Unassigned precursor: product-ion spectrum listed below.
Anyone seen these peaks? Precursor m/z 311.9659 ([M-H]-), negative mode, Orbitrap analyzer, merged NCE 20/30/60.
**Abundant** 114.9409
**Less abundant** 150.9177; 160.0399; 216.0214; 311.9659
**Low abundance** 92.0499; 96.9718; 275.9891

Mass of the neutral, [M-H]- basis: 311.9659 + 1.0073 = 312.9732 Da
At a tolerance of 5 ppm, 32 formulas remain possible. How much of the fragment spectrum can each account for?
C13H9Cl2NO2S +0.2 ppm, 99%
C12H9ClNO3PS +0.8 ppm, 99%
C10H10Cl2FNO3S -3.4 ppm, 95%
Tie-break: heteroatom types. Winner C13H9Cl2NO2S (+0.2 ppm, RDBE 9); runner-up C12H9ClNO3PS needs more element kinds.
Which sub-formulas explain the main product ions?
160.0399 C9H6NO2-, loss of C4H2Cl2S
150.9177 C4HCl2S-, loss of C9H7NO2
114.9409 C4ClS-, loss of C9H8ClNO2
Annotation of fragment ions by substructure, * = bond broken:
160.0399 *C(=O)Nc1ccc(C(C)=O)cc1
150.9177 *c1cc(Cl)sc1Cl
Output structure CC(=O)c1ccc(NC(=O)c2cc(Cl)sc2Cl)cc1, formula C13H9Cl2NO2S.
